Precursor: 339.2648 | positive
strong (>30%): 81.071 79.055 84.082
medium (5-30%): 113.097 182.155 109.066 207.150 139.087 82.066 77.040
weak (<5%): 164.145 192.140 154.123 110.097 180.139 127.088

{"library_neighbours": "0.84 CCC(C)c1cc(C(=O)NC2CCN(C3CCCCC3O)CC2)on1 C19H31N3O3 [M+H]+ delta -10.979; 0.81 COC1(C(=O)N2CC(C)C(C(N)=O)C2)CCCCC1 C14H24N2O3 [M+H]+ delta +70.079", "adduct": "[M+H]+", "formula": "C19H34N2O3", "fragments": "207.150 C12H19N2O+; 182.155 C11H20NO+; 139.087 C7H11N2O+; 113.097 C7H13O+; 109.066 C7H9O+; 84.082 C5H10N+; 81.071 C6H9+; 79.055 C6H7+", "groups": "amide, alcohol, methoxy, tertiary amine, piperidine", "smiles": "COC1(C(=O)NC2CCN(C3CCCCC3O)CC2)CCCCC1", "instrument": "Bruker timsTOF Pro 2", "collision_energy": "60 eV", "ccs": "185.3"}
